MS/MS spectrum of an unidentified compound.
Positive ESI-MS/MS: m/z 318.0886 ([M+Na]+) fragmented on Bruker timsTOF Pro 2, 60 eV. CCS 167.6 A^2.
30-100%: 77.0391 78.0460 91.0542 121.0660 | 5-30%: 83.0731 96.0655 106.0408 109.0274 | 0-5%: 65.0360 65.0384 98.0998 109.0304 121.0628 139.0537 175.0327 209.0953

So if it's [M+Na]+, the molecule itself is 318.0886 - 22.9892 = 295.0994 Da.
Accurate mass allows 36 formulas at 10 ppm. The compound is C13H17N3O3S (+1.1 ppm, 7 rings plus double bonds).
With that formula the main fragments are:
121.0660 C8H9O+, loss of C5H8N3NaO2S
91.0542 C7H7+, loss of C6H10N3NaO3S; benzyl/tropylium
78.0460 C6H6+, loss of C7H11N3NaO3S
77.0391 C6H5+, loss of C7H12N3NaO3S; phenyl
65.0384 C5H5+, loss of C8H12N3NaO3S
Likely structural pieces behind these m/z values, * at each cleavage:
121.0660 *Cc1cccc(OC)c1
91.0542 *Cc1cccc(*)c1
78.0460 *c1cccc(*)c1
77.0391 *c1cccc(*)c1
Record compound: 4-ethyl-3-[(3-methoxyphenyl)methanesulfonyl]-5-methyl-4H-1,2,4-triazole [C13H17N3O3S] c1ccc(CS(=O)(=O)c2nnc(C)n2CC)cc1OC
